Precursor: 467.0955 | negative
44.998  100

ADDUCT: [M+HCOO]-
FORMULA: C19H22N2O5S2
FRAGMENTS: 44.998 CHO2-
CLASS: Organoheterocyclic compounds > Piperidines > Piperidinecarboxylic acids and derivatives
SMILES: COC(=O)c1scc(-c2ccc(C)cc2)c1S(=O)(=O)N1CCC(C(N)=O)CC1
INSTRUMENT: Orbitrap ID-X
COLLISION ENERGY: NCE 15
